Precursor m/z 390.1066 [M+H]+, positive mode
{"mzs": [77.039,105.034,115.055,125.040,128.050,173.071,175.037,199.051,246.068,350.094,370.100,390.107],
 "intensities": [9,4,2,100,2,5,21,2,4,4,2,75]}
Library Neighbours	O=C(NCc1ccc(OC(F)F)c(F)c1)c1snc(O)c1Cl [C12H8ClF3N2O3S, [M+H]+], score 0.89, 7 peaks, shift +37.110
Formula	C19H14F3N3O3
Smiles	O=C(NCc1ccc(OC(F)F)c(F)c1)c1ccc(=O)n(-c2ccccc2)n1
Instrument	Bruker timsTOF Pro 2
Collision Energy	stepped 20/40/60 eV
Ccs	194.4
